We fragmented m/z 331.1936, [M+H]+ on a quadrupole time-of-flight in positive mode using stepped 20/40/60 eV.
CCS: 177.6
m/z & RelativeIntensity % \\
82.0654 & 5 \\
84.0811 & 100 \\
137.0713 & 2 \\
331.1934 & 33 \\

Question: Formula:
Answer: C18H23FN4O
Question: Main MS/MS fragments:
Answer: 84.0811 C5H10N+, 82.0654 C5H8N+
Question: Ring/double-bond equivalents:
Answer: 9
Question: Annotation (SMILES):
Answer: CN1CCCC1C(=O)N1CCN(Cc2ccc(F)cc2C#N)CC1
